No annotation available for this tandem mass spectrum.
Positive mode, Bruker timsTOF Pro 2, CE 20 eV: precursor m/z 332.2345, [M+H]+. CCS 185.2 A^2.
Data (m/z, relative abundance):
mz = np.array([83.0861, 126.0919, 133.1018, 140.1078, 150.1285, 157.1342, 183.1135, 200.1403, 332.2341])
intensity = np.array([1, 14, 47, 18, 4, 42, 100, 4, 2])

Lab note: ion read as [M+H]+, so M = 332.2345 - 1.0073 = 331.2272 Da.
Candidates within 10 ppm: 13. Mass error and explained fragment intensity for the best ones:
C16H30FN3O3 +0.3 ppm, 79%
C19H29N3O2 +3.8 ppm, 100%
C16H33N3O2S -6.4 ppm, 79%
Best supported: C19H29N3O2, mass error +3.8 ppm, RDBE 7.
Fragment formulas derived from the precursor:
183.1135 C9H15N2O2+, loss of C10H15N
157.1342 C8H17N2O+, loss of C11H13NO
140.1078 C8H14NO+, loss of C11H16N2O
133.1018 C10H13+, loss of C9H17N3O2
126.0919 C7H12NO+, loss of C12H18N2O
Parts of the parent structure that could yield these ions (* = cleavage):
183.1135 *C(=O)NC1CCC(C(=O)NC)CC1
157.1342 *NC1CCC(C(=O)NC)CC1
140.1078 *C1CCC(C(=O)NC)CC1
133.1018 *C(C)c1cc(C)cc(C)c1
Correct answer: CNC(=O)C1CCC(NC(=O)NC(C)c2cc(C)cc(C)c2)CC1 with formula C19H29N3O2
